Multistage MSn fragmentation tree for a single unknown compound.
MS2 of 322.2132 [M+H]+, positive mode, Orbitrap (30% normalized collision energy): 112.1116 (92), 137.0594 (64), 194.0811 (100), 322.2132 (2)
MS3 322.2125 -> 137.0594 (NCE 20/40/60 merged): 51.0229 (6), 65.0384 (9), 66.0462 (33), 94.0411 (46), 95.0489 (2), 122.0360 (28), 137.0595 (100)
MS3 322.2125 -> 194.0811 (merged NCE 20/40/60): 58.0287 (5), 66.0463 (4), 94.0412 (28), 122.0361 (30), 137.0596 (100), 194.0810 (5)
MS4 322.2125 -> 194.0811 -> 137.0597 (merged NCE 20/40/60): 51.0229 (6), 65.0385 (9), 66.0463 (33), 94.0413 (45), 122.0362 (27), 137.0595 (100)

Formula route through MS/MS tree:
C17H28N3O3+ -(C9H19N3O)-> C8H9O2+
C17H28N3O3+ -(C7H16N2)-> C10H12NO3+ -(C2H3NO)-> C8H9O2+
Deduce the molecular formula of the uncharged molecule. C17H27N3O3
Translate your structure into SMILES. CCN1CCCC1CNCc1ccc(OCC(N)=O)c(OC)c1
Give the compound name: 2-[4-({[(1-ethyl-2-pyrrolidinyl)methyl]amino}methyl)-2-methoxyphenoxy]acetamide
